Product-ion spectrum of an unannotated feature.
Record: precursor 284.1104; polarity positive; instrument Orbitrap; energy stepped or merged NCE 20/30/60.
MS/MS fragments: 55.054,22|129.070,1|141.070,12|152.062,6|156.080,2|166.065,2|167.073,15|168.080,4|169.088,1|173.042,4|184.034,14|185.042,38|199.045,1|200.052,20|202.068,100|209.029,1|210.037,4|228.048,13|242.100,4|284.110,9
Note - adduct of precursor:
[M+H-H2O]+
Composition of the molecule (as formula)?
C17H19NO2S
Substructure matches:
amide; alcohol; benzene ring; thiophene
Annotated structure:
OC(CNC(=O)CC1CC1)c1ccc(-c2cccs2)cc1
